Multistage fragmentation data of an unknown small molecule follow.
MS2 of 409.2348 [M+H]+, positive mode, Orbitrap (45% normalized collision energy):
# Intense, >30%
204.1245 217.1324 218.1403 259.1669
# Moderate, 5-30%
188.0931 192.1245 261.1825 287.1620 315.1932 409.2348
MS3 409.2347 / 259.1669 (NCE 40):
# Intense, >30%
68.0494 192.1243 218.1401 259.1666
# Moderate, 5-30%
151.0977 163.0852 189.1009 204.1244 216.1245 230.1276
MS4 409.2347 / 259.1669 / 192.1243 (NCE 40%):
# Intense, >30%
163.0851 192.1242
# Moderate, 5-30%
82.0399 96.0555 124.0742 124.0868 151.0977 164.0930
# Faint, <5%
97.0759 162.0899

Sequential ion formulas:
C22H29N6O2+, minus C9H10O2 gives C13H19N6+, minus C4H5N gives C9H14N5+
Composition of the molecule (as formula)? C22H28N6O2. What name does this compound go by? 1-(4-{3-METHYL-5-PROPYL-[1,2,4]TRIAZOLO[4,3-A]PYRIMIDIN-7-YL}PIPERAZIN-1-YL)-2-PHENOXYPROPAN-1-ONE. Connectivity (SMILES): CCCc1cc(N2CCN(C(=O)C(C)Oc3ccccc3)CC2)nc2nnc(C)n12.
